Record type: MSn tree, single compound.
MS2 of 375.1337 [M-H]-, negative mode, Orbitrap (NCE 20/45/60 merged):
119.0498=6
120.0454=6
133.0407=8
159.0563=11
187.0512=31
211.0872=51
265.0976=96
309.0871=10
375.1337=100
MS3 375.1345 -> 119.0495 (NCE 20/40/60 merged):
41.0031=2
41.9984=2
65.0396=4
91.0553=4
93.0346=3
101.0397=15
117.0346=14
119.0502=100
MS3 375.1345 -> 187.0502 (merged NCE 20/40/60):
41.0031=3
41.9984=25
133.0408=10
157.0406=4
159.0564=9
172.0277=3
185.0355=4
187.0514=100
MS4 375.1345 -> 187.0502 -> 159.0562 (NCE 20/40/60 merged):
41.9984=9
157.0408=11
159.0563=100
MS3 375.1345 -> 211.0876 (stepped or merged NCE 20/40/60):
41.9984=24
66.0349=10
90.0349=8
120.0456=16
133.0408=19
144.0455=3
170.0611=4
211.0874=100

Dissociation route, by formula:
C22H19N2O4- -(C14H12N2O3)-> C8H7O-
C22H19N2O4- -(C9H8O3)-> C13H11N2O-
FORMULA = C22H20N2O4
SMILES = O=C(Nc1cccc(NC(=O)C2C3CC4OC(=O)C2C4C3)c1)c1ccccc1
